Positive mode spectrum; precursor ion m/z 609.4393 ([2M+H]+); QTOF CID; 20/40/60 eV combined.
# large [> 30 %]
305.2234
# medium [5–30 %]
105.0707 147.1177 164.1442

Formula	C18H28N2O2
Fragments	305.2234 C18H29N2O2+; 164.1442 C11H18N+; 147.1177 C11H15+
Smiles	Cc1cccc(C(C)(C)CNC(=O)NC2CCC(O)CC2)c1
